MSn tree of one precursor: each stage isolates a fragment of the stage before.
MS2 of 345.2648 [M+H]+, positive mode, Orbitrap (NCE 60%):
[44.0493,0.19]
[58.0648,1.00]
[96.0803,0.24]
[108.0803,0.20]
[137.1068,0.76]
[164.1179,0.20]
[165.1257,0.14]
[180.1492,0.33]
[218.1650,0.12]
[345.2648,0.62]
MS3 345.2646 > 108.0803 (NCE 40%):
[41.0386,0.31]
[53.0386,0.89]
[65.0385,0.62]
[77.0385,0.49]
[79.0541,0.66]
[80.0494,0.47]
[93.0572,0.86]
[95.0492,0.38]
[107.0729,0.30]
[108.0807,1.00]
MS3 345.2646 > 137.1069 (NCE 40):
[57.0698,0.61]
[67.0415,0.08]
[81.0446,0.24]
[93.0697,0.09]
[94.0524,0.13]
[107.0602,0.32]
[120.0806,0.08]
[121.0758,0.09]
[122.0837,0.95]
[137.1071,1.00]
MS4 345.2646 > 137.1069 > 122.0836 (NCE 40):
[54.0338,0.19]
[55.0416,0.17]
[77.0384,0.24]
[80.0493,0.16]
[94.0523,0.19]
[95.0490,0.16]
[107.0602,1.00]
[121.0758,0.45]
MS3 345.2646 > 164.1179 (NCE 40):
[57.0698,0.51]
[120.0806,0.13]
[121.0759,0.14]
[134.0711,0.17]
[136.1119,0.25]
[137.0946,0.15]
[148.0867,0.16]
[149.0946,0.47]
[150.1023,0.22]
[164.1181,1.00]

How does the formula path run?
C20H33N4O+ -(C13H23N3O)-> C7H10N+
C20H33N4O+ -(C12H20N2O)-> C8H13N2+ -(CH3)-> C7H10N2+
C20H33N4O+ -(C11H19NO)-> C9H14N3+
FORMULA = C20H32N4O
SMILES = c1(N2CC3CN(CC4CCCOC4)CC3C2)ccc(C(C)(C)C)nn1
